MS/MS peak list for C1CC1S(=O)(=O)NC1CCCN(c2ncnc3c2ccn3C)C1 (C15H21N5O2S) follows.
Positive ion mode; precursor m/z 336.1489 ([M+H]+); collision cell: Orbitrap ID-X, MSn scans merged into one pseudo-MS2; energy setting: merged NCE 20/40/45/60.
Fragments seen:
mz 336.1487, I 999, assignment C15H22N5O2S+
mz 215.1291, I 994, assignment C12H15N4+
mz 187.0977, I 448, assignment C10H11N4+
mz 161.0821, I 231, assignment C8H9N4+
mz 132.0555, I 167, assignment C7H6N3+
mz 56.0494, I 119, assignment C3H6N+
mz 105.0446, I 69
mz 173.0822, I 67, assignment C9H9N4+
mz 78.0337, I 44, assignment C5H4N+
mz 149.0820, I 23, assignment C7H9N4+
mz 51.0229, I 21, assignment C4H3+
